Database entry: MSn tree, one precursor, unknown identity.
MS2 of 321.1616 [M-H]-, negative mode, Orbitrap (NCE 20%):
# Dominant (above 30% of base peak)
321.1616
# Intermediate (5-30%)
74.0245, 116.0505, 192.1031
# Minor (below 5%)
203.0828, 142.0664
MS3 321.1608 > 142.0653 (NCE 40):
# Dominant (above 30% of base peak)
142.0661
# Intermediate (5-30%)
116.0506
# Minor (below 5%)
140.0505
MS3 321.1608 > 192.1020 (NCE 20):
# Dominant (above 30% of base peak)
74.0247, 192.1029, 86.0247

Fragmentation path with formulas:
C20H21N2O2- -(C10H13NO2)-> C10H8N-
C20H21N2O2- -(C9H7N)-> C11H14NO2-
1. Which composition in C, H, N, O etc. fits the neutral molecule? C20H22N2O2
2. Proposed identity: N-(2-phenylpropyl)tryptophan
3. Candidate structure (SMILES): c12ccccc1[nH]cc2CC(NCC(C)c1ccccc1)C(=O)O
